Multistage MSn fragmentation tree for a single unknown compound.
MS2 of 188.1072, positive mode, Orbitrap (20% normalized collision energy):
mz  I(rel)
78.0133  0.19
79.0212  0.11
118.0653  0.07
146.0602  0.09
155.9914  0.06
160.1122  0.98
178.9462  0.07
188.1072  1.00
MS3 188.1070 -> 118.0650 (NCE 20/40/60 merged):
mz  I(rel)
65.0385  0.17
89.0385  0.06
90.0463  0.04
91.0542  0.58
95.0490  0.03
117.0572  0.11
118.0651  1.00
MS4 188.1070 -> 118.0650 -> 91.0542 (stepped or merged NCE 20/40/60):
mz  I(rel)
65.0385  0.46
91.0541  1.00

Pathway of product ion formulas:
C12H14NO+ -(C4H6O)-> C8H8N+ -(CHN)-> C7H7+
adduct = [M+H-H2O]+
formula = C12H15NO2
smiles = C1CCCN1c1ccccc1CC(=O)O
name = 2-[2-(pyrrolidin-1-yl)phenyl]acetic acid
